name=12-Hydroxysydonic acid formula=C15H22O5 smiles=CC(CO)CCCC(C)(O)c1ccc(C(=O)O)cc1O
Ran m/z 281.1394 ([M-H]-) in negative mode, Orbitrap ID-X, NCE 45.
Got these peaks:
93.0342[100] 137.0242[20] 179.0346[4]
